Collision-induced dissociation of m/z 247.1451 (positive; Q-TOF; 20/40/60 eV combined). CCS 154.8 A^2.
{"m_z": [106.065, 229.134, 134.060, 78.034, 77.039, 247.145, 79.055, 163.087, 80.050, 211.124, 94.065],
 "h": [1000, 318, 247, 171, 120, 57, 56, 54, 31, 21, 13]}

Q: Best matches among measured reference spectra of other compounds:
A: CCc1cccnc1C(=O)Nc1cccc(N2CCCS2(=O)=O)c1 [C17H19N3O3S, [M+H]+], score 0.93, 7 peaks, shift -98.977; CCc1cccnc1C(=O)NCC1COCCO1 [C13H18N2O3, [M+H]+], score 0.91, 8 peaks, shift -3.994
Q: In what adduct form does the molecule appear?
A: [M+H]+
Q: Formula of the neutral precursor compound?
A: C14H18N2O2
Q: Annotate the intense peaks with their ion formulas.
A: 229.134 C14H17N2O+, 163.087 C9H11N2O+, 134.060 C8H8NO+, 106.065 C7H8N+, 80.050 C5H6N+, 79.055 C6H7+, 78.034 C5H4N+, 77.039 C6H5+
Q: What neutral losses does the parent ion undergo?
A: H2O (water) to 229.134
Q: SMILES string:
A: CCc1cccnc1C(=O)N1CC(O)C2(CC2)C1
